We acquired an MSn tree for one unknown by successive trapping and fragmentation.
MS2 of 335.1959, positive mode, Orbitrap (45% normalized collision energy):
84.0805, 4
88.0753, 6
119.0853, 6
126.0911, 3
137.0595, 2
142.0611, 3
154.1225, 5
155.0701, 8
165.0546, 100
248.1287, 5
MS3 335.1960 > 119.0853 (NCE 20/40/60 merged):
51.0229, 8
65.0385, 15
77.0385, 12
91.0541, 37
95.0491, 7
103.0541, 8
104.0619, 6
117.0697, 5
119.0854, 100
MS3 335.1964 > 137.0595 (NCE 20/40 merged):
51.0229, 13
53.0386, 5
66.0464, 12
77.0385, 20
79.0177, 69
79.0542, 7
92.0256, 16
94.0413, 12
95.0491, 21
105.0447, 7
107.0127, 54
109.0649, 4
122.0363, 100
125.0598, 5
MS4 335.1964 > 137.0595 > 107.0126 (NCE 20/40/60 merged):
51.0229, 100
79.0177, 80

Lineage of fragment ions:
C18H27N2O4+ -(C9H16N2O4)-> C9H11+
C18H27N2O4+ -(C10H18N2O2)-> C8H9O2+ -(C2H6)-> C6H3O2+
- How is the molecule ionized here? [M+H]+
- What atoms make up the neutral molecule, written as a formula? C18H26N2O4
- Candidate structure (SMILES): COc1cc(OC)cc(C(=O)NCC2(N3CCOCC3)CCC2)c1
